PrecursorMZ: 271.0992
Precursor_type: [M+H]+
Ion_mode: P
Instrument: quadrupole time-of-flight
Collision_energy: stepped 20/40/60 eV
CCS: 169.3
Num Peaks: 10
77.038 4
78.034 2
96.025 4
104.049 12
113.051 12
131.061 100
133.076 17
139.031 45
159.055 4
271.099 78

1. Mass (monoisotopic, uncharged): 270.0917
2. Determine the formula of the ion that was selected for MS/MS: C14H12FN4O+
3. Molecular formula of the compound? C14H11FN4O
4. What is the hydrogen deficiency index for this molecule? 11
5. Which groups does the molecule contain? amide, pyridine, aryl fluoride
6. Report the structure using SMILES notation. c1ccnc2[nH]cc(CC(=O)Nc3cncc(F)c3)c12
